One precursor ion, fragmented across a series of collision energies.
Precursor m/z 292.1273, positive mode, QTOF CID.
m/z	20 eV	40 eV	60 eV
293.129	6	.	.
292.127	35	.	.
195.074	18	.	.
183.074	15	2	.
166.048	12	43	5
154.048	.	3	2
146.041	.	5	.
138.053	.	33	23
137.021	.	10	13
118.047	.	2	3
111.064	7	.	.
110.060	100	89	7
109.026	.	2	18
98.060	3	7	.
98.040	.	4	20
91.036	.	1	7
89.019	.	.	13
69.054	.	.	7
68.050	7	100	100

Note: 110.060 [C6H8NO+] is the top peak at low CE, replaced by 68.050 [C4H6N+] once the energy is high.
adduct: [M+H]+
formula: C12H16F3N3O2
smiles: Cc1noc(C)c1CNC(=O)C1CNCC1C(F)(F)F
